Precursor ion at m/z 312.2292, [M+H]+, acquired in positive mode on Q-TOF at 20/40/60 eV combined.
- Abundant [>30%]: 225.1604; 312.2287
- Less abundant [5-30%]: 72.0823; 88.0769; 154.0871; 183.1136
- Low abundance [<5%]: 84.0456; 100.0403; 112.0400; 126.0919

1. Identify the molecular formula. C16H29N3O3
2. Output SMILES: CC(C)N1CC(C(=O)NCC(C)(C)N2CCOCC2)CC1=O
3. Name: N-[2-methyl-2-(morpholin-4-yl)propyl]-5-oxo-1-(propan-2-yl)pyrrolidine-3-carboxamide
